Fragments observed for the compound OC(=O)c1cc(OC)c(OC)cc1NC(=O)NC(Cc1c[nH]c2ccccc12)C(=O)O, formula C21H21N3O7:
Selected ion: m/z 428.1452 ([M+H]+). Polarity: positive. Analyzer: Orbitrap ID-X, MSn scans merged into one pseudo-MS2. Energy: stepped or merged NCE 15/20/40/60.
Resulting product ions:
+++ 30-100%: 180.0655 [C9H10NO3+] 198.0762 [C9H12NO4+] 152.0705 [C8H10NO2+]
++ 5-30%: 125.0596 [C7H9O2+] 188.0706 [C11H10NO2+] 146.0600 [C9H8NO+] 118.0650 [C8H8N+] 205.0974 [C11H13N2O2+] 110.0362 95.0127 63.0228 185.0709 [C11H9N2O+]
